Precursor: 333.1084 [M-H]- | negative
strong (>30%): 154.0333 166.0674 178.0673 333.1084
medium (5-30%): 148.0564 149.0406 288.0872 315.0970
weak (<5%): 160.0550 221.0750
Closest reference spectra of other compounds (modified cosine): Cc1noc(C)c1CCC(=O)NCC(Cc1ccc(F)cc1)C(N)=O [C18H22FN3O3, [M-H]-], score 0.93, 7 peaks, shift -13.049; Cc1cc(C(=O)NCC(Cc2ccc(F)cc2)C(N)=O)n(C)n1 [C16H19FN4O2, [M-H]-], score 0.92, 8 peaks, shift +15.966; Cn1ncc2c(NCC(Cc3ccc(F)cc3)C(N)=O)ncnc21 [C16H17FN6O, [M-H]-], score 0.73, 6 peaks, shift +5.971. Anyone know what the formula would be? C17H19FN2O2S. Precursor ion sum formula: C17H18FN2O2S-. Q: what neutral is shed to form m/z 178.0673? C7H9NOS. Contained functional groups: amide, benzene ring, thiophene, aryl fluoride. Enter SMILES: Cc1cc(C(=O)NCC(Cc2ccc(F)cc2)C(N)=O)c(C)s1. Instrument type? Bruker timsTOF Pro 2. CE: 20 eV. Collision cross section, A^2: 181.7.
